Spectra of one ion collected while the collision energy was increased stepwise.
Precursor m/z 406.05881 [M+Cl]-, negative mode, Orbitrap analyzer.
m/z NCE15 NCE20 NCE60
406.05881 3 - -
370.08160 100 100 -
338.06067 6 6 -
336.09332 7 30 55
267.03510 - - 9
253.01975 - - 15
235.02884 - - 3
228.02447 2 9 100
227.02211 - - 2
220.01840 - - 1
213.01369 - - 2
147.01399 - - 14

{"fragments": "370.08160 C14H14F6N3S-", "formula": "C14H15F6N3S", "smiles": "C(NC(=S)Nc1cc(C(F)(F)F)cc(C(F)(F)F)c1)C1CCCN1"}
